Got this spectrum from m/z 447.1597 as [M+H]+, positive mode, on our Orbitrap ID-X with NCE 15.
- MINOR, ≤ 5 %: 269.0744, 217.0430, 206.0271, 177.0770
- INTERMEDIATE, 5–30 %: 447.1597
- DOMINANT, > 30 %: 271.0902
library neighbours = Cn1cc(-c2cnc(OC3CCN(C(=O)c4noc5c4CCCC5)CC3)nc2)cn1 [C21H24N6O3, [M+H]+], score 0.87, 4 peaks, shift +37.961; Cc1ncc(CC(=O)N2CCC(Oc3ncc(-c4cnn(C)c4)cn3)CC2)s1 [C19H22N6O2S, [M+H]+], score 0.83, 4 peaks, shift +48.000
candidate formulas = C23H22N6O2S (-0.2 ppm), C22H24ClFN4O3 (+0.7 ppm), C17H27ClF4N4OS (-1.3 ppm), C17H24ClF5N4O2 (+3.7 ppm); 126 CHNOPSFCl formulas within 5 ppm
formula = C23H22N6O2S
fragments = 271.0902 C15H15N2OS+, 177.0770 C8H9N4O+
smiles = Cn1cc(-c2cnc(OC3CCN(C(=O)c4nc(-c5ccccc5)cs4)CC3)nc2)cn1
